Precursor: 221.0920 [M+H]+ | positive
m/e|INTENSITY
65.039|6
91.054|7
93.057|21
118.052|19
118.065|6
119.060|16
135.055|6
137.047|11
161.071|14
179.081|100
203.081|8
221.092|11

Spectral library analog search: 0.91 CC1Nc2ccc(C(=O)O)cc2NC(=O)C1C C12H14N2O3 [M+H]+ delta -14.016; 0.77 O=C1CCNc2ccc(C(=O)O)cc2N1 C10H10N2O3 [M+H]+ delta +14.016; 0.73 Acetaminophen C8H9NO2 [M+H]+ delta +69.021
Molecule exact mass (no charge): 220.0848
Which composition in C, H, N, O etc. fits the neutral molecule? C11H12N2O3
Annotate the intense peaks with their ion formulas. 179.081 C9H11N2O2+, 161.071 C9H9N2O+, 119.060 C7H7N2+, 118.052 C7H6N2+, 93.057 C6H7N+
Structure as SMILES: CC1CC(=O)Nc2cc(C(=O)O)ccc2N1
MS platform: Orbitrap ID-X, MSn scans merged into one pseudo-MS2
CE: merged NCE 15/20/40/60
